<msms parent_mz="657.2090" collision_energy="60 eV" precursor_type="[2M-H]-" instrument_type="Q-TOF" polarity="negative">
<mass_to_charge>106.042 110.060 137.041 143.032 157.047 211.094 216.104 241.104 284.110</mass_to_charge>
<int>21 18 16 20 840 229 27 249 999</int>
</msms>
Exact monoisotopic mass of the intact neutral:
329.1075
Neutral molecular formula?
C15H17F2NO5
Inferred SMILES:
O=C(O)CC(=O)NC1(c2ccc(OC(F)F)cc2)CCOCC1
